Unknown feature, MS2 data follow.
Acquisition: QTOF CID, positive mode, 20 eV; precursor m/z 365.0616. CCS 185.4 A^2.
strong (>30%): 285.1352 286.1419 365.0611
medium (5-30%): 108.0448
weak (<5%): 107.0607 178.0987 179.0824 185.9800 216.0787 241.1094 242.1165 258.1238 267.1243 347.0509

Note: [M+H]+ assumed; M = 365.0616 - 1.0073 = 364.0543 Da.
Allowing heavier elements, C15H17BrN4O2 fits at +2.3 ppm (RDBE 9).
Key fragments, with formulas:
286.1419 C15H18N4O2+, loss of a bromine radical (Br)
285.1352 C15H17N4O2+, loss of hydrogen bromide (BrH)
179.0824 C9H11N2O2+, loss of C6H7BrN2
108.0448 C6H6NO+, loss of C9H12BrN3O
Matched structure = rac-(5R,7S)-N-[(3-bromopyridin-4-yl)methyl]-5,7-dimethyl-1H,4H,5H,7H-pyrano[3,4-c]pyrazole-3-carboxamide, C15H17BrN4O2, CC1Cc2c(C(=O)NCc3ccncc3Br)n[nH]c2C(C)O1
